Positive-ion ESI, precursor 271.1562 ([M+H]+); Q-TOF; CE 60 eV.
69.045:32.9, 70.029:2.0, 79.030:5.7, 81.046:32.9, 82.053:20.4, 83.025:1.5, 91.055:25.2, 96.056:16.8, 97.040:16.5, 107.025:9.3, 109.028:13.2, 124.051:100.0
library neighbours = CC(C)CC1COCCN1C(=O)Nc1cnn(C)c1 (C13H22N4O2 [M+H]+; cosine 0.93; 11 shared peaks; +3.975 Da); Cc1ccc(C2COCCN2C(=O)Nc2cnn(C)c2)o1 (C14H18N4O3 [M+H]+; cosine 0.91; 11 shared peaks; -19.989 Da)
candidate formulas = C7H20ClFN8 (+2.1 ppm), C15H18N4O (+3.2 ppm), C10H24FN2O3P (-7.2 ppm), C10H18F4N4 (+8.0 ppm); 16 CHNOPSFCl formulas within 10 ppm
formula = C15H18N4O
fragments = 124.051 C5H6N3O+; 109.028 C4H3N3O+; 97.040 C4H5N2O+; 96.056 C4H6N3+; 91.055 C7H7+; 82.053 C4H6N2+; 81.046 C4H5N2+; 69.045 C3H5N2+
smiles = CC1CN(C(=O)Nc2cnn(C)c2)C1c1ccccc1
